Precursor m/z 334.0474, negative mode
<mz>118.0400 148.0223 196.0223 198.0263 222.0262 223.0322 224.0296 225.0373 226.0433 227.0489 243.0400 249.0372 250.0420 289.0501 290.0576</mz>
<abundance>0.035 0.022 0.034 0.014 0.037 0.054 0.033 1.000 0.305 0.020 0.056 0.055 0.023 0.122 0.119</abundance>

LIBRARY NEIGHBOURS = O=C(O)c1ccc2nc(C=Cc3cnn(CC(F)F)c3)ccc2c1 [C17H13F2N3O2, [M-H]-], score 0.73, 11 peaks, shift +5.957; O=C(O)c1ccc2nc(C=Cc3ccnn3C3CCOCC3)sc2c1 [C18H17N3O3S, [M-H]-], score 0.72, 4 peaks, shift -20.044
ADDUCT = [M-H]-
FORMULA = C15H11F2N3O2S
PRECURSOR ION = C15H10F2N3O2S-
NEUTRAL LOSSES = CO2 (carbon dioxide) to 290.0576
RDBE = 11
SMILES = O=C(O)c1ccc2nc(C=Cc3cnn(CC(F)F)c3)sc2c1
NAME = 2-{2-[1-(2,2-difluoroethyl)-1H-pyrazol-4-yl]ethenyl}-1,3-benzothiazole-6-carboxylic acid
INSTRUMENT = Bruker timsTOF Pro 2
COLLISION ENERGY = 40 eV
CCS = 190.3
